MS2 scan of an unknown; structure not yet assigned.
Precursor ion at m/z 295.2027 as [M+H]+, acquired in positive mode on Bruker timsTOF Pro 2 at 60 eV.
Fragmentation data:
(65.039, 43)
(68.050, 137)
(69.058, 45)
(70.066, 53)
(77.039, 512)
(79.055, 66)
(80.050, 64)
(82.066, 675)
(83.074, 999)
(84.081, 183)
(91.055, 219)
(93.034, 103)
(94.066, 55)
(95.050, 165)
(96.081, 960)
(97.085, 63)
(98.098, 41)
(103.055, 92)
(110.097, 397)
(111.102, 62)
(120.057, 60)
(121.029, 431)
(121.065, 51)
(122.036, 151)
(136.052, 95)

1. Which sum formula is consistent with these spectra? C16H26N2O3
2. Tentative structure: COc1ccccc1OCCN1CCCC(NCCO)C1
3. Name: 2-({1-[2-(2-methoxyphenoxy)ethyl]piperidin-3-yl}amino)ethan-1-ol
